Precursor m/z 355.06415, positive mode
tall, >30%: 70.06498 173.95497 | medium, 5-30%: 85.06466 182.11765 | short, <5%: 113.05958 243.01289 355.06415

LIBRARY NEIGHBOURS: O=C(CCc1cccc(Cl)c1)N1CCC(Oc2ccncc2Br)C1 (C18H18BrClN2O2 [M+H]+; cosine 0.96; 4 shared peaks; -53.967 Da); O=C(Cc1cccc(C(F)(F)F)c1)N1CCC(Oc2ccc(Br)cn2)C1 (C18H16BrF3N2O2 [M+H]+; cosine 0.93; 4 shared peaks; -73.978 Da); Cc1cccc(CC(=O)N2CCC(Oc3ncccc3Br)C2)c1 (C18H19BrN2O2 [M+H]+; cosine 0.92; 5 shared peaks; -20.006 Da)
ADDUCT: [M+H]+
FORMULA: C15H19BrN2O3
SMILES: O=C(C1CCOCC1)N1CCC(Oc2ccncc2Br)C1
INSTRUMENT: Orbitrap ID-X
COLLISION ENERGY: NCE 30%
